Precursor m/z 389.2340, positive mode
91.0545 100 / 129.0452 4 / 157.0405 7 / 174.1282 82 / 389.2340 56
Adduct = [M+H]+
Neutral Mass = 388.2263
Candidate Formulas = C24H28N4O (+1.1 ppm), C16H29F5N4O (+1.5 ppm), C10H33N10O2PS (+5.4 ppm), C20H34ClFN2O2 (-6.6 ppm); 54 CHNOPSFCl formulas within 10 ppm
Formula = C24H28N4O
Diagnostic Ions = 91.0545 = benzyl/tropylium
Smiles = CCCN(C(=O)c1cccc2nccnc12)C1CCN(Cc2ccccc2)CC1
Name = N-(1-benzylpiperidin-4-yl)-N-propylquinoxaline-5-carboxamide
Instrument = Bruker timsTOF Pro 2
Collision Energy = stepped 20/40/60 eV
Ccs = 193.3
